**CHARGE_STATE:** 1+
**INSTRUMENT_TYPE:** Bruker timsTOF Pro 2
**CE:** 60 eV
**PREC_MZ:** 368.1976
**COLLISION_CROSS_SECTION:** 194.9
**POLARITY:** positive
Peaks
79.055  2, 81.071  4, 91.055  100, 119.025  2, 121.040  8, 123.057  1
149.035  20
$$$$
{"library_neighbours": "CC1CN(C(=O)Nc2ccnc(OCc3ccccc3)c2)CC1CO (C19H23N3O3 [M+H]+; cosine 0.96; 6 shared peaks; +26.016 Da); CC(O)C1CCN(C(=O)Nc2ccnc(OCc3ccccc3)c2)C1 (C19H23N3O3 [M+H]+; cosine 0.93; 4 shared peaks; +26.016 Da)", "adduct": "[M+H]+", "neutral_mass": "367.1896", "formula": "C21H25N3O3", "fragments": "149.035 C7H5N2O2+, 121.040 C6H5N2O+, 91.055 C7H7+, 81.071 C6H9+", "smiles": "O=C(Nc1ccnc(OCc2ccccc2)c1)N1CCOC2(CCCC2)C1"}
